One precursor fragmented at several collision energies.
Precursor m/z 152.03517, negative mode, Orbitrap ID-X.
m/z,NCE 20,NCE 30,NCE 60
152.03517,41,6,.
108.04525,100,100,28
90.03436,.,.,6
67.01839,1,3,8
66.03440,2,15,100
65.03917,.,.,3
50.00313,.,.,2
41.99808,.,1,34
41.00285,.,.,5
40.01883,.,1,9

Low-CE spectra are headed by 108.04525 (C6H6NO-); high-CE spectra are headed by 66.03440 (C4H4N-).
adduct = [M-H]-
fragments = 108.04525 C6H6NO-, 66.03440 C4H4N-, 41.99808 CNO-
formula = C7H7NO3
smiles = Cc1ccc(C(=O)O)c(=O)[nH]1
name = 2-Hydroxy-6-methylnicotinic acid
